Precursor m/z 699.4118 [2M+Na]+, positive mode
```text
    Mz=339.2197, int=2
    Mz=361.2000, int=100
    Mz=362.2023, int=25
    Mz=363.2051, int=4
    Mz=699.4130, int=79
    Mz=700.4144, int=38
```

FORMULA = C20H26N4O
INSTRUMENT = Bruker timsTOF Pro 2
COLLISION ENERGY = 20 eV
CCS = 286.8
